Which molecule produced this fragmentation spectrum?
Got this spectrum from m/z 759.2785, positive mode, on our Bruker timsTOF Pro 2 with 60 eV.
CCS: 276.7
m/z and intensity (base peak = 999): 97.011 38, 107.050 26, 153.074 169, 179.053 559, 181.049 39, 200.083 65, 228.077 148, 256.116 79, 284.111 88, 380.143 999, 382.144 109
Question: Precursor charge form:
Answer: [2M+H]+
Question: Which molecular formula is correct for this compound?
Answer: C21H21N3O2S
Question: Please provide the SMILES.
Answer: Cc1cc(Oc2ncccn2)ccc1NC(=O)c1cc2c(s1)CCCCC2
